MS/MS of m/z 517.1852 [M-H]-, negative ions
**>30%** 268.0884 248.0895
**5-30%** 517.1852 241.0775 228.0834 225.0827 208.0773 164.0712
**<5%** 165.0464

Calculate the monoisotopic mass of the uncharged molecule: 518.1941. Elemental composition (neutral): C26H26F4N4O3. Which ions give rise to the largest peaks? 225.0827 C14H10FN2-; 164.0712 C9H10NO2-. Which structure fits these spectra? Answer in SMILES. NC(=O)C(CC1CC1)C(CCC(F)(F)F)C(=O)NC1N=C(c2ccccc2)c2cccc(F)c2NC1=O. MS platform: Orbitrap ID-X. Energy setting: stepped or merged NCE 20/30/60.
